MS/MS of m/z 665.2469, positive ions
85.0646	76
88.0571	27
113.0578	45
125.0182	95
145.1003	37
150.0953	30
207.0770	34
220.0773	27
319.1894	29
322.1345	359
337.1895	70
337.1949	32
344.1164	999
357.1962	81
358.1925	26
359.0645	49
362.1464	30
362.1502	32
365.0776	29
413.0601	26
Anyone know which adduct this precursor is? [2M+Na]+
Neutral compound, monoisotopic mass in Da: 321.1289
Composition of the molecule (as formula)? C16H17F2N3O2
Elemental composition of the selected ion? C32H34F4N6NaO4+
Can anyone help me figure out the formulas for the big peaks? 85.0646 C5H9O+
Please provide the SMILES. Cc1c(NC(=O)C2(C)CCOC2)cnn1-c1ccc(F)cc1F
Which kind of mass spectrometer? Bruker timsTOF Pro 2
Collision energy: 60 eV
Collision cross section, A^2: 249.4
